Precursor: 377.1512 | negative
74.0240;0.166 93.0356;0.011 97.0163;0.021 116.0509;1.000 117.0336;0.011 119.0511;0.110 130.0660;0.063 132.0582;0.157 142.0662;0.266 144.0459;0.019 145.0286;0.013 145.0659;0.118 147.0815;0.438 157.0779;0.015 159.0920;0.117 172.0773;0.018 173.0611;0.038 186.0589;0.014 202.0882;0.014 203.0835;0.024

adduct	[M-H]-
candidate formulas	C22H22N2O4 (+1.4 ppm), C12H23ClF4N6O (+7.1 ppm), C15H27N2O7P (+7.6 ppm); 103 CHNOPSFCl formulas within 10 ppm
formula	C22H22N2O4
diagnostic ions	74.0240 = glycinate
smiles	c12ccccc1[nH]cc2CC(NC(=O)CC1CCOc2ccccc21)C(=O)O
instrument	Bruker timsTOF Pro 2
collision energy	60 eV
ccs	193.4
